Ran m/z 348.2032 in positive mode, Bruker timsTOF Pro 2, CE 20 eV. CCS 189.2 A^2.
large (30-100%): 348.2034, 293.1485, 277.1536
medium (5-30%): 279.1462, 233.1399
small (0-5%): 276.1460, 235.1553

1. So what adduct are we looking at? [M+H]+
2. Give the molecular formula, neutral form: C17H25N5O3
3. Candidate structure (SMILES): C=CC(C)ONC(=O)N1CCc2nnc(N3CCCOCC3)cc2C1
